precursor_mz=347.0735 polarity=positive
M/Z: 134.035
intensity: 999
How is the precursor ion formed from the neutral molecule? [M+H]+
Possible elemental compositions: C10H19O11P (-0.8 ppm), C16H15ClN4OS (+2.1 ppm), C19H13F3OS (+6.7 ppm); 120 CHNOPSFCl formulas within 10 ppm
Provide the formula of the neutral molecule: C16H15ClN4OS
Elemental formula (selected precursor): C16H16ClN4OS+
What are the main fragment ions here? 134.035 C6H4N3O+
Molecular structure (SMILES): CC1CSc2ccc(Cl)cc2N(C(=O)c2cnn(C)c2C#N)C1
Instrument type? Bruker timsTOF Pro 2
CE: 40 eV
Collision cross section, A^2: 177.1
